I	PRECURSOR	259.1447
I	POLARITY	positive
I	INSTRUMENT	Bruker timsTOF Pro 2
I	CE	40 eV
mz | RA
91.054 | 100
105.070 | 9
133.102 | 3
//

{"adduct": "[M+H]+", "candidate_formulas": "C12H19FN2O3 (-2.1 ppm), C15H18N2O2 (+2.3 ppm), C10H18F4N2O (+7.4 ppm); 13 CHNOPSFCl formulas within 10 ppm", "formula": "C15H18N2O2", "smiles": "CC(C)C(CC(=O)Nc1cnoc1)c1ccccc1"}
